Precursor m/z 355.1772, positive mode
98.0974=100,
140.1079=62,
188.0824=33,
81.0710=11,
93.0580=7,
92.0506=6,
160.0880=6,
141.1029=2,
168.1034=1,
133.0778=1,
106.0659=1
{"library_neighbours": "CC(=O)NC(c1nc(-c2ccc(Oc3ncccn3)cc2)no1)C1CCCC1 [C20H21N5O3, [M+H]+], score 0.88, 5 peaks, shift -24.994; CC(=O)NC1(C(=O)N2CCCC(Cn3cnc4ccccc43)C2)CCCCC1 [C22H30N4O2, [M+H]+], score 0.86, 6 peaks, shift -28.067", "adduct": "[M+H]+", "formula": "C19H22N4O3", "precursor_ion": "C19H23N4O3+", "smiles": "CC(=O)NC(C(=O)Nc1ccc(Oc2cnccn2)cc1)C1CCCC1", "instrument": "Bruker timsTOF Pro 2", "collision_energy": "40 eV", "ccs": "275.9"}
